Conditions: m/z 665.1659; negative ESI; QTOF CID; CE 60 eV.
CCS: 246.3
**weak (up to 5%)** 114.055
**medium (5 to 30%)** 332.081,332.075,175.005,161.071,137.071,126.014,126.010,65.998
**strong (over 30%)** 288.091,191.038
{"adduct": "[2M-H]-", "neutral_mass": "333.0880", "formula": "C16H16ClN3O3", "smiles": "Cc1c(C(=O)N2CCCC2C(=O)O)cnn1-c1cccc(Cl)c1"}
